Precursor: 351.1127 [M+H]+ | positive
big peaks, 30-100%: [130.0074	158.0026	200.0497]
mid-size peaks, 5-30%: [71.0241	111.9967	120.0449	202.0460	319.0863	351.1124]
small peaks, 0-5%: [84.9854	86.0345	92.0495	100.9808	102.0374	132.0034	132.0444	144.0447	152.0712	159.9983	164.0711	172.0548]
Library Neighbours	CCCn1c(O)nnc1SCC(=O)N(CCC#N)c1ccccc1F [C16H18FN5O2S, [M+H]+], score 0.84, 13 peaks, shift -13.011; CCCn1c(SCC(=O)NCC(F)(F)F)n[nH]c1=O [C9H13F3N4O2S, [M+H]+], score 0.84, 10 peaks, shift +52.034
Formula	C15H18N4O4S
Precursor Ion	C15H19N4O4S+
Fragments	158.0026 C4H4N3O2S+; 130.0074 C3H4N3OS+; 120.0449 C7H6NO+
Rdbe	9
Groups	ester, amide, methoxy, thioether, benzene ring
Name	methyl 4-{2-[(5-hydroxy-4-propyl-4H-1,2,4-triazol-3-yl)sulfanyl]acetamido}benzoate
Smiles	CCCn1c(O)nnc1SCC(=O)Nc1ccc(C(=O)OC)cc1
Instrument	Bruker timsTOF Pro 2
Collision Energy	stepped 20/40/60 eV
Ccs	189.0
